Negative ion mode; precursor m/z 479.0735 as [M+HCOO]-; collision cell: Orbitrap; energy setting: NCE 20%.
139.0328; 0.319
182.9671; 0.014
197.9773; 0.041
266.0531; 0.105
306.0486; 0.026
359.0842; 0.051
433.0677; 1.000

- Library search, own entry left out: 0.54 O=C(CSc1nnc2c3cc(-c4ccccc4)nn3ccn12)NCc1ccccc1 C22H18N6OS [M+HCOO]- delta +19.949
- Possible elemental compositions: C18H19ClN6OS2 (+0.6 ppm), C18H18F4N2O2S2 (+1.6 ppm), C15H17ClF2N6O3S (+3.1 ppm), C11H23Cl2F3N4O4S (-3.7 ppm), C15H11FN8O7 (+4.2 ppm); 163 CHNOPSFCl formulas within 5 ppm
- Elemental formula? C18H19ClN6OS2
- Functional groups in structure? amide; thioether; benzene ring; pyrimidine; aryl chloride
- SMILES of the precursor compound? Cc1cc(C)nc(SCc2nnc(SCC(=O)Nc3cccc(Cl)c3)n2C)n1
